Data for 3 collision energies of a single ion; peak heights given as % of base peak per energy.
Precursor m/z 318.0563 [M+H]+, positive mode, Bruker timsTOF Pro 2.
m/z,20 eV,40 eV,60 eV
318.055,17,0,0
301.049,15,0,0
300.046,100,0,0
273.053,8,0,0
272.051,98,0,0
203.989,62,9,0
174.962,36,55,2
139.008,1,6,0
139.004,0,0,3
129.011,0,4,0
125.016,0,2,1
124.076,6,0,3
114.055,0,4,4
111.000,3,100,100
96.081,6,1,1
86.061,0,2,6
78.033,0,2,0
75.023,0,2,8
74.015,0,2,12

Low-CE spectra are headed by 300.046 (C13H15ClNO3S+); high-CE spectra are headed by 111.000 (C6H4Cl+).
{"formula": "C13H16ClNO4S", "smiles": "CCC1C(C(=O)O)CCN1S(=O)(=O)c1cccc(Cl)c1"}
